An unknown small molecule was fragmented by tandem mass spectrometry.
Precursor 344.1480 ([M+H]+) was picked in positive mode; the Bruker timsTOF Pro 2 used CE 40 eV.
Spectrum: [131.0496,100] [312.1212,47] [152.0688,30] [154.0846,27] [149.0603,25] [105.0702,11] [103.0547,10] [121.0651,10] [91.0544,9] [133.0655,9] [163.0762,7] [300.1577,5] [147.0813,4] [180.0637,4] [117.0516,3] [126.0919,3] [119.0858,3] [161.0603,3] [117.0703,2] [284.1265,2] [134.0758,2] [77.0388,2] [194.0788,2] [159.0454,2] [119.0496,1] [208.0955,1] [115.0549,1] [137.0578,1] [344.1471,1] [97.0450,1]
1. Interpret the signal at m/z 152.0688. C6H9F3N+
2. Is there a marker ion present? 91.0544 = benzyl/tropylium
3. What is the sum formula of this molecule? C17H20F3NO3
4. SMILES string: COC(=O)c1ccc(CCC(=O)N2CCCC(C(F)(F)F)C2)cc1
